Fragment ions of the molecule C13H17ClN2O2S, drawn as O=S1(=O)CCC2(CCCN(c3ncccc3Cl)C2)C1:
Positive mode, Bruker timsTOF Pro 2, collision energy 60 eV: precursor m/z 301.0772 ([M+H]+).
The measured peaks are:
207.069:16 [C11H12ClN2+]
193.053:30 [C10H10ClN2+]
179.038:40 [C9H8ClN2+]
167.037:13 [C8H8ClN2+]
153.022:35 [C7H6ClN2+]
141.022:100 [C6H6ClN2+]
129.021:23 [C5H6ClN2+]
128.014:18
111.995:73 [C5H3ClN+]
91.055:25 [C7H7+]
79.055:42 [C6H7+]
77.039:34 [C6H5+]
